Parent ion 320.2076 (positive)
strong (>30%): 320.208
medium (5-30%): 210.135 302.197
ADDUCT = [M+H]+
NEUTRAL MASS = 319.2008
FORMULA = C16H25N5O2
SMILES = C1CCN(c2nc(CNC(=O)C3CCCCC3)nc(OC)n2)C1
INSTRUMENT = Orbitrap ID-X
COLLISION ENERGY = NCE 20%
